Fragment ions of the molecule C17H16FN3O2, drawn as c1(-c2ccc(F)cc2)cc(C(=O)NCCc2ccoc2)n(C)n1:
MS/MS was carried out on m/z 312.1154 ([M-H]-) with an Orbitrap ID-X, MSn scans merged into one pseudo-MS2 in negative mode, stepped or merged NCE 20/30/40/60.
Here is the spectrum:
(41.998 22)
(50.003 368)
(52.019 35)
(54.035 955)
(74.004 44)
(92.051 25)
(100.019 699)
(113.027 36)
(120.025 178)
(136.040 30)
(139.030 31)
(140.038 170)
(155.061 41)
(175.067 1000)
(219.057 86)
(312.114 320)
